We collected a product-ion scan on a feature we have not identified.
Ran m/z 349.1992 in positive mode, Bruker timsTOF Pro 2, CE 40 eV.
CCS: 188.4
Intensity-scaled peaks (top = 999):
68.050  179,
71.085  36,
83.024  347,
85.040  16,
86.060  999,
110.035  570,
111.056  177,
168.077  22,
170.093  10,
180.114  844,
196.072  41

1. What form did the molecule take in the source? [M+H]+
2. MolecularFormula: C16H24N6O3
3. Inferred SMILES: Cc1noc(C2CC(O)CN2C(=O)Nc2ccn(CCC(C)C)n2)n1
